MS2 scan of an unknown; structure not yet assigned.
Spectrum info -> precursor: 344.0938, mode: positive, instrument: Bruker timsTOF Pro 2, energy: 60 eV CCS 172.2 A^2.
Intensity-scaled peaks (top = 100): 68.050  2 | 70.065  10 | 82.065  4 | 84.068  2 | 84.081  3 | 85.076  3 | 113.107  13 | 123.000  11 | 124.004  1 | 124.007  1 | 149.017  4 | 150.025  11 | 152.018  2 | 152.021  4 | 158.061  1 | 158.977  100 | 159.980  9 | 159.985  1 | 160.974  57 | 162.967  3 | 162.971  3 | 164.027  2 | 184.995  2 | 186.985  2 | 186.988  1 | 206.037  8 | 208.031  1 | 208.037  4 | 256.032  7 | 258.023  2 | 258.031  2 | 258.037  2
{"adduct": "[M+H]+", "formula": "C15H19Cl2N3O2", "rdbe": "7", "groups": "amide; tertiary amine; benzene ring; aryl chloride", "smiles": "Clc1ccc(CC(=O)N2CCCN(CC(N)=O)CC2)cc1Cl"}
